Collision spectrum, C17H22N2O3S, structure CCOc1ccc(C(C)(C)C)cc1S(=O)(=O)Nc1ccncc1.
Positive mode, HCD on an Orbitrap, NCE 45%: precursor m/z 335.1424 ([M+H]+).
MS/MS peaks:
m/z  abundance  Ion
57.070  177  C4H9+
94.052  131  C5H6N2+
95.060  999  C5H7N2+
149.096  157  C10H13O+
157.006  345  C5H5N2O2S+
197.063  126  C10H13O2S+
291.080  201  C14H15N2O3S+
335.142  439  C17H23N2O3S+
